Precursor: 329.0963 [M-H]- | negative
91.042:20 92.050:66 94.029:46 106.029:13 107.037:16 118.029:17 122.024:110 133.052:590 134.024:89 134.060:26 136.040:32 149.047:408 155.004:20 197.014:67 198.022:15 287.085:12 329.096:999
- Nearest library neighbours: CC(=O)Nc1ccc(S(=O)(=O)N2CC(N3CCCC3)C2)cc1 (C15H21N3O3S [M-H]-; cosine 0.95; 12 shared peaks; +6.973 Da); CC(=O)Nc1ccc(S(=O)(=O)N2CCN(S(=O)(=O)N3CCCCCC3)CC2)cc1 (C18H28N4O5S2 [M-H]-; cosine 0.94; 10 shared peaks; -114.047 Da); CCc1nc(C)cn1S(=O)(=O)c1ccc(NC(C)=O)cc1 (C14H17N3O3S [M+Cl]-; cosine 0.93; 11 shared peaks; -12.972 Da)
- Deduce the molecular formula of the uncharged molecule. C17H18N2O3S
- Exercise: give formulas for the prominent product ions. 197.014 C8H7NO3S-, 133.052 C8H7NO-, 92.050 C6H6N-
- What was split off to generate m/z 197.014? C9H10N
- Identify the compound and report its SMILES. CC(=O)Nc1ccc(S(=O)(=O)N2CCc3ccccc3C2)cc1
- Which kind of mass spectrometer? Orbitrap ID-X
- Which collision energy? merged NCE 20/45/60
